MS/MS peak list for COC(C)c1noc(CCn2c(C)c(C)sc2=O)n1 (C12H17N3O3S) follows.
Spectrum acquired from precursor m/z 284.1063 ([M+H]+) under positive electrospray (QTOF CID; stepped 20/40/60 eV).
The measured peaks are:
m/z 130.0329   1000 C5H8NOS+, 184.0433   786, 155.0823   657 C7H11N2O2+, 123.0564   340 C6H7N2O+, 142.0327   143 C6H8NOS+, 114.0380   79 C5H8NS+, 284.1068   35 C12H18N3O3S+, 101.0721   34 C4H9N2O+, 87.0272   30.
CCS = 160.9
